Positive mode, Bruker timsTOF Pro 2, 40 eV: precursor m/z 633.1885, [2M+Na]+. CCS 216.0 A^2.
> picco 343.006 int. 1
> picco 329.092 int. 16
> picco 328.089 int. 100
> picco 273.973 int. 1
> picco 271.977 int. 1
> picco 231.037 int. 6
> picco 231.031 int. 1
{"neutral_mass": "305.0987", "formula": "C12H14F3N3O3", "groups": "carboxylic acid, amide, pyrrolidine, pyrazole, trifluoromethyl", "smiles": "CC(C(=O)N1CCCC1C(=O)O)n1ccc(C(F)(F)F)n1"}
